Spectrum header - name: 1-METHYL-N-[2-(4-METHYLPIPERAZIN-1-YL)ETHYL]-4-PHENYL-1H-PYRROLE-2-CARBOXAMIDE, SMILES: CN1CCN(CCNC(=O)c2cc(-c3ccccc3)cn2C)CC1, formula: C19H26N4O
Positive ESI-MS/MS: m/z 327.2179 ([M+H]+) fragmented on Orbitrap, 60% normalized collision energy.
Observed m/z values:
227.1178:41[C14H15N2O+] 184.0755:100[C12H10NO+] 183.0916:7[C12H11N2+] 170.1287:3[C8H16N3O+] 156.0805:11[C11H10N+] 129.0697:4 113.0707:4[C5H9N2O+] 70.0649:2[C4H8N+]
